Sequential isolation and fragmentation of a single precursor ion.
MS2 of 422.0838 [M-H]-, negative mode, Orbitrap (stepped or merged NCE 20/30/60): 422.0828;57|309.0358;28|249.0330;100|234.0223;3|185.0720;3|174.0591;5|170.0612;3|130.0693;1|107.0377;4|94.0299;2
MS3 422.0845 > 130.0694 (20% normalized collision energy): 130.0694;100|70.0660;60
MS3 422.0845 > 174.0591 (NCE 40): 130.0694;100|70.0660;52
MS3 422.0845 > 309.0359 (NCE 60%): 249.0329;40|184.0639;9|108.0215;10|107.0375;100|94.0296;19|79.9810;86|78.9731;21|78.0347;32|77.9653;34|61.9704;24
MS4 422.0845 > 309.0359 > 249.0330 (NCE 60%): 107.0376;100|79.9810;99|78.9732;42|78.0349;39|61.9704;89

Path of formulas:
C18H20N3O5S2- -(C12H8N2O5S)-> C6H12NS-
C18H20N3O5S2- -(C11H8N2O3S)-> C7H12NO2S-
C18H20N3O5S2- -(C5H7NO2)-> C13H13N2O3S2- -(C2H4S)-> C11H9N2O3S-
- Neutral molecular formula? C18H21N3O5S2
- Can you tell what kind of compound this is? Organooxygen compounds / Ethers
- Any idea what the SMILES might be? CC1(C)SCCN(S(=O)(=O)c2ccc(Oc3ccncc3)cc2)C1C(=O)NO
- Name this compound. Prinomastat
